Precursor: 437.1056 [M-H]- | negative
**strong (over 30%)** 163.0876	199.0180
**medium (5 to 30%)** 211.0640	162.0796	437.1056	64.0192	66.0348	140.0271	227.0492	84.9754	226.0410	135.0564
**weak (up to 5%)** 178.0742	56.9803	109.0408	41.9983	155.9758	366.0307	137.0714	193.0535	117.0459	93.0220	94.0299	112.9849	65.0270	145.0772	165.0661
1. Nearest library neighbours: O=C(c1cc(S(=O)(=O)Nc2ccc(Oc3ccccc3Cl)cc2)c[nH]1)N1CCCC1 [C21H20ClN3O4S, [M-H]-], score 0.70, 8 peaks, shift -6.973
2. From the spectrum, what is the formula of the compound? C19H23ClN4O4S
3. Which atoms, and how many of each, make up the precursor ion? C19H22ClN4O4S-
4. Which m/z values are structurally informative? 41.9983 = cyanate
5. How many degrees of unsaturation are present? 10
6. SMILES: c1c(Cl)ccc(C)c1NC(=O)CN(C)S(=O)(=O)c1c[nH]c(C(=O)N2CCCC2)c1
7. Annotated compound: N-(5-CHLORO-2-METHYLPHENYL)-2-[N-METHYL5-(PYRROLIDINE-1-CARBONYL)-1H-PYRROLE-3-SULFONAMIDO]ACETAMIDE
8. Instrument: Orbitrap ID-X, MSn scans merged into one pseudo-MS2
9. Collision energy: NCE 20/40/45/60 merged
